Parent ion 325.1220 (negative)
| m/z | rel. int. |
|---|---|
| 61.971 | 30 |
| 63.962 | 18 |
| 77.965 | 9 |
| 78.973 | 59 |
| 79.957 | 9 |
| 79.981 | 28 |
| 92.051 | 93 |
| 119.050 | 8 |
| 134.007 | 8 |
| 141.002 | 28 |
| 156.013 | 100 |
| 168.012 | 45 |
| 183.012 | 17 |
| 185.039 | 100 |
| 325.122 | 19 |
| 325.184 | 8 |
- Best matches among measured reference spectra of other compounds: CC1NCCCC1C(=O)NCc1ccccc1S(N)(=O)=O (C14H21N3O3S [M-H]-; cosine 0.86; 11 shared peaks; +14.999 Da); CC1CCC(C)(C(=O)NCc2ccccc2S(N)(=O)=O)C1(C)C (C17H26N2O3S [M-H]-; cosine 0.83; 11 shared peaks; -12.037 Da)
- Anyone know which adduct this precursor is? [M-H]-
- Based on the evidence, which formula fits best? C15H22N2O4S
- Elemental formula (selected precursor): C15H21N2O4S-
- MS2 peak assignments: 185.039 C7H9N2O2S-; 168.012 C7H6NO2S-; 156.013 C6H6NO2S-; 78.973 HNO2S-; 61.971 NOS-
- Seeing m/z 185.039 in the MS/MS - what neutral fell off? C8H12O2
- Candidate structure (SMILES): NS(=O)(=O)c1ccccc1CNC(=O)C(O)C1CCCCC1
- MS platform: Orbitrap ID-X, MSn scans merged into one pseudo-MS2
- CE: merged NCE 20/40/45/60
